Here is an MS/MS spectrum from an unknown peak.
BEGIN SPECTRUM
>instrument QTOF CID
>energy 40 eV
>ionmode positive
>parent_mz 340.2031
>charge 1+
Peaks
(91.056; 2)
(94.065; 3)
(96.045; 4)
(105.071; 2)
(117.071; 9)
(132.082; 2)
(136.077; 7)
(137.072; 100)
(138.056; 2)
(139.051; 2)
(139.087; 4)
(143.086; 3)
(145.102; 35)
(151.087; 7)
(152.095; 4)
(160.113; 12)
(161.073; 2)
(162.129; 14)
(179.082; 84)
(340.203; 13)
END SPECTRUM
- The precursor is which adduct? [M+H]+
- Seeing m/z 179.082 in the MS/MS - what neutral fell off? C11H15N
- Write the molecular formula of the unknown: C20H25N3O2
- Hydrogen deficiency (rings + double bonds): 10
- Substructure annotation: amide; benzene ring; pyrimidine
- Proposed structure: CCC1c2ccccc2CCN1C(=O)CCc1c(C)nc(=O)[nH]c1C
